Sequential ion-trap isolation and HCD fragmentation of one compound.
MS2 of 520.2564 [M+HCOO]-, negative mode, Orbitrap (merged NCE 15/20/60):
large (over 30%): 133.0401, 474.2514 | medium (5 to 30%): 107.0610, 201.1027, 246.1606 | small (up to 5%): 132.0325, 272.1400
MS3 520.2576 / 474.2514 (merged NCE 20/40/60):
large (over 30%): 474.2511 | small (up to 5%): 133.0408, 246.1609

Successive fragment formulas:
C28H34N5O5-, minus CH2O2 gives C27H32N5O3-
1. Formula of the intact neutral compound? C27H33N5O3
2. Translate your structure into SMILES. O=C(CN1CCCCCC1)Nc1cccc(NC(=O)C2CCN(c3nc4ccccc4o3)CC2)c1
